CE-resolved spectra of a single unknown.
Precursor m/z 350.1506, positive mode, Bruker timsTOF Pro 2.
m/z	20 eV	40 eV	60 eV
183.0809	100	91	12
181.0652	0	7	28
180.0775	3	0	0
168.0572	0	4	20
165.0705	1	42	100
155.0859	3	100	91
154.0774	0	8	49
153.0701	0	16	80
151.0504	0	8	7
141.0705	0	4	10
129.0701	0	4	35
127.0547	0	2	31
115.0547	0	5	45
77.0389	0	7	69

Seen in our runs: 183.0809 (C13H11O+) tops the low-energy scan, 165.0705 (C13H9+) tops the high-energy scan.
Which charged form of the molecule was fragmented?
[M+H]+
Exercise: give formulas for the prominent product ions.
183.0809 C13H11O+; 181.0652 C13H9O+; 165.0705 C13H9+; 155.0859 C12H11+; 154.0774 C12H10+; 153.0701 C12H9+; 77.0389 C6H5+
Formula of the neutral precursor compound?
C20H19N3O3
Can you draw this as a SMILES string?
Cc1n[nH]c(=O)c(C(=O)NCc2ccccc2Oc2ccccc2)c1C
Compound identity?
5,6-dimethyl-3-oxo-N-[(2-phenoxyphenyl)methyl]-2,3-dihydropyridazine-4-carboxamide
